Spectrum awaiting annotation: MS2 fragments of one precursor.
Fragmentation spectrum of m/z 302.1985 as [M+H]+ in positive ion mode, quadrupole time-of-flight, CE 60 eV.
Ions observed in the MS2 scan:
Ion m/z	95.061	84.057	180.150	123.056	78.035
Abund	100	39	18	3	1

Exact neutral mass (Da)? 301.1903
Which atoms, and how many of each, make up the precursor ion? C16H24N5O+
Annotated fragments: 180.150 C10H18N3+, 123.056 C6H7N2O+, 95.061 C5H7N2+, 84.057 C3H6N3+
What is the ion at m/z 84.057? C3H6N3+
Lost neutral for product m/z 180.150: C6H6N2O
Best-fit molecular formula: C16H23N5O
Sum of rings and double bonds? 8
Notes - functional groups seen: amide; pyrazole
Propose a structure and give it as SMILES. n1[nH]c(C2CCCCCC2)cc1NC(=O)Cc1cc(C)[nH]n1
Putative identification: N-(5-cycloheptyl-1H-pyrazol-3-yl)-2-(5-methyl-1H-pyrazol-3-yl)acetamide
